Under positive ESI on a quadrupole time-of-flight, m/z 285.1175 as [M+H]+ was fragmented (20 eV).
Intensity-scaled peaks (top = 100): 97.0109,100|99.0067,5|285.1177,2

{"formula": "C15H16N4S", "smiles": "N#Cc1ccc(N2CCN(Cc3cccs3)CC2)nc1"}
